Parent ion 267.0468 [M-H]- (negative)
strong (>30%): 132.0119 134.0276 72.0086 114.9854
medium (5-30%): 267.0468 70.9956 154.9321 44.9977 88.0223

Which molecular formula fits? C8H16N2O4S2. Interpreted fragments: 134.0276 C4H8NO2S-, 132.0119 C4H6NO2S-, 114.9854 C4H3O2S-, 72.0086 C2H2NO2-, 70.9956 C3H3S-. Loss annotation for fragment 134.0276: C4H7NO2S. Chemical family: Organic acids and derivatives > Carboxylic acids and derivatives > Amino acids, peptides, and analogues. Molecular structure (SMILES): NC(CCSSCCC(N)C(=O)O)C(=O)O. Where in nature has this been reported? Homo sapiens. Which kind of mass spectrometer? Orbitrap ID-X. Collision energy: stepped or merged NCE 15/20/60.
